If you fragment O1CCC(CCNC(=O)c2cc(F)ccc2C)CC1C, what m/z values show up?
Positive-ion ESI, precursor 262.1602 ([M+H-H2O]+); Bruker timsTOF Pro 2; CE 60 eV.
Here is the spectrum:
peakList = [(83.0288, 17), (91.0539, 84, "C7H7+"), (91.0566, 14), (109.0450, 100, "C7H6F+"), (119.0484, 6, "C8H7O+"), (128.0614, 7)]
CCS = 160.9
